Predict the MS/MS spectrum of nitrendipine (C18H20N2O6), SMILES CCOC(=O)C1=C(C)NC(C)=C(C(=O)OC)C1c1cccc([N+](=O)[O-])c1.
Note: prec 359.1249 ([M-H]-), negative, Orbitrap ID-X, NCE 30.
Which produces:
45.9930 40 NO2-
92.0263 24 C6H4O-
108.0215 4 C6H4O2-
122.0243 100 C6H4NO2-
140.0348 6
166.0138 4
224.0711 9 C14H10NO2-
236.0918 20 C12H14NO4-
